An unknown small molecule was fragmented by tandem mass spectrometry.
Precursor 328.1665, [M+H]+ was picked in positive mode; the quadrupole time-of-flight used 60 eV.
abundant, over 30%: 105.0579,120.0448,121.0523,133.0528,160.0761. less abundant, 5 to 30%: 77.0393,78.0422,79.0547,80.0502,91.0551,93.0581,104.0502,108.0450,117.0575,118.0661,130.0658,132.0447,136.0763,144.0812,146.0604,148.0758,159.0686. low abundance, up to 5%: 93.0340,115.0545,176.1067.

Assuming [M+H]+, subtracting the adduct gives 328.1665 - 1.0073 = 327.1592 Da for the neutral.
Mass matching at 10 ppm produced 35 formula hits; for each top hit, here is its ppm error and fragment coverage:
C15H22FN3O4 -0.6 ppm, 100%
C18H21N3O3 +2.8 ppm, 100%
C12H22N7O2P +6.0 ppm, 100%
C15H25N3O3S -7.5 ppm, 100%
C11H18FN9O2 +7.6 ppm, 100%
C15H22FN3O4 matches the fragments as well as C18H21N3O3; still, the formula is C18H21N3O3 (+2.8 ppm, RDBE 10).
The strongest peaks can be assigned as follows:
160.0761 C10H10NO+, loss of C8H12N2O2
133.0528 C8H7NO+, loss of C10H15N2O2
121.0523 C7H7NO+, loss of C11H15N2O2
120.0448 C7H6NO+, loss of C11H16N2O2
105.0579 C7H7N+, loss of C11H15N2O3
104.0502 C7H6N+, loss of C11H16N2O3
80.0502 C5H6N+, loss of C13H16N2O3
Structure: COc1ccccc1N1CCC(NC(=O)c2ccn(C)c(=O)c2)C1 (C18H21N3O3).
Any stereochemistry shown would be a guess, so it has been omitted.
